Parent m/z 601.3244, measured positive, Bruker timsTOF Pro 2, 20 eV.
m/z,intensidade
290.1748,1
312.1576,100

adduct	[2M+Na]+
formula	C17H23NO3
fragments	312.1576 C17H23NNaO3+
rdbe	7
